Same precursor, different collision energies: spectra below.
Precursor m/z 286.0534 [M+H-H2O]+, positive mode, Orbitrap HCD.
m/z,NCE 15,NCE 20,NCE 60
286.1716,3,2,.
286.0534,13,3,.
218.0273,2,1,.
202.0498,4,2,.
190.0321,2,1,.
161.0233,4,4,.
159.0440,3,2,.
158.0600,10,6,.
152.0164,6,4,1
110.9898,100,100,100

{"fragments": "110.9898 C5H3OS+", "formula": "C15H13NO4S", "smiles": "s1cccc1C(=O)NCC(O)c1ccc(-c2ccco2)o1"}
